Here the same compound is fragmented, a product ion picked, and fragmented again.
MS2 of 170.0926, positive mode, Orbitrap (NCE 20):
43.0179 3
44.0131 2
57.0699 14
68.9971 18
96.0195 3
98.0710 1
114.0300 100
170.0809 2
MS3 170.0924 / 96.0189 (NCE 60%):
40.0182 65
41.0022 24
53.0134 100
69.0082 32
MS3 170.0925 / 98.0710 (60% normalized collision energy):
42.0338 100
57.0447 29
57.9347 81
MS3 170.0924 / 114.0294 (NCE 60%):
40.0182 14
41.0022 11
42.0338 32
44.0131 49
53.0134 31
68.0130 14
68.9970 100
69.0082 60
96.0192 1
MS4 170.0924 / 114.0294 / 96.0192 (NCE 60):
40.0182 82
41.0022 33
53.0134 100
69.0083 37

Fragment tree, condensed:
C7H12N3O2+, minus C4H10O gives C3H2N3O+
C7H12N3O2+, minus C3H4O2 gives C4H8N3+
C7H12N3O2+, minus C4H8 gives C3H4N3O2+, minus H2O gives C3H2N3O+
1. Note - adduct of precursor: [M+H]+
2. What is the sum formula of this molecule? C7H11N3O2
3. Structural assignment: CC(C)(C)n1cc(C(=O)O)nn1
